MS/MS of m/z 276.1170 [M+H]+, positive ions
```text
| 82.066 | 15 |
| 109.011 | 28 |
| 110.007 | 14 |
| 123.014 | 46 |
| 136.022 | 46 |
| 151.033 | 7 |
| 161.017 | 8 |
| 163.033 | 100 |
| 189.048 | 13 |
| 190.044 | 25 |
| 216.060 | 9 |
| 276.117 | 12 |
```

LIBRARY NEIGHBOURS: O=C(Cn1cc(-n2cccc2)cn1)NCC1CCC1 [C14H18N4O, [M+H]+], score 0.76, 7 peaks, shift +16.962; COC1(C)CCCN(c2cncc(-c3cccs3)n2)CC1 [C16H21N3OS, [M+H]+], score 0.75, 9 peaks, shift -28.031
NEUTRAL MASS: 275.1092
FORMULA: C14H17N3OS
FRAGMENTS: 216.060 C11H10N3S+; 190.044 C9H8N3S+; 189.048 C10H9N2S+; 163.033 C8H7N2S+; 82.066 C5H8N+
SMILES: c1(N2CCC(OC)CC2)cncc(-c2cccs2)n1
INSTRUMENT: Bruker timsTOF Pro 2
COLLISION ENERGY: 40 eV
CCS: 166.7
